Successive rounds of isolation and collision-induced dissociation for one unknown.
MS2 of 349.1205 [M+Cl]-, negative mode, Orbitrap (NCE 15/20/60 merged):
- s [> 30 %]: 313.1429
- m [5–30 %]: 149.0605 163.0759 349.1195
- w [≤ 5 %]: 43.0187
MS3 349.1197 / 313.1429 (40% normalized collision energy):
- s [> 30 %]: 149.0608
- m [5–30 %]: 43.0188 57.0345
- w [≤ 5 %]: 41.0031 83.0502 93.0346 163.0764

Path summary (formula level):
C19H22ClO4-, minus ClH gives C19H21O4-
MolecularFormula: C19H22O4
Predicted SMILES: O=C(CCc1ccc(O)cc1)CC(O)CCc1ccc(O)cc1
Proposed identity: Platyphyllonol
